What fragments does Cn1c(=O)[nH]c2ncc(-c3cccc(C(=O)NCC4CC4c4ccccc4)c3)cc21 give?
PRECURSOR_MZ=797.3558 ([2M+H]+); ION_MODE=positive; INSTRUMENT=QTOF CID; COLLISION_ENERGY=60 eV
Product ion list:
{"msms": [[131.086, 8], [252.078, 38], [269.104, 4], [399.183, 100]]}
